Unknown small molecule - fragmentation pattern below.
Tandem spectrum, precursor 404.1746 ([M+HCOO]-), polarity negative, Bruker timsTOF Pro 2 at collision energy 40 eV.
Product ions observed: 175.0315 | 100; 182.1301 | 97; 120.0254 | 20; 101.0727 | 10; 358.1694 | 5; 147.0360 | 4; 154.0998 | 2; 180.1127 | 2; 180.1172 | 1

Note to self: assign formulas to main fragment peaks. 358.1694 C18H21FN5O2-; 182.1301 C9H16N3O-; 175.0315 C9H4FN2O-; 120.0254 C7H3FN-; 101.0727 C4H9N2O-
Which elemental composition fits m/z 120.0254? C7H3FN-
What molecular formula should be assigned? C18H22FN5O2
Degree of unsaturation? 10
Can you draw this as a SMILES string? CC(C)N1C(=O)NC2CN(C(=O)NCc3ccc(C#N)c(F)c3)CCC21
